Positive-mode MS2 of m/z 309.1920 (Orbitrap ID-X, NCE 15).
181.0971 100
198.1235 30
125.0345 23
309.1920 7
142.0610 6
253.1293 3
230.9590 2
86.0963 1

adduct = [M+H]+
neutral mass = 308.1848
formula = C15H24N4O3
groups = urea; pyrimidine
smiles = CC(C)(C)n1cc(CNC(=O)NCC2CCC2)c(=O)[nH]c1=O
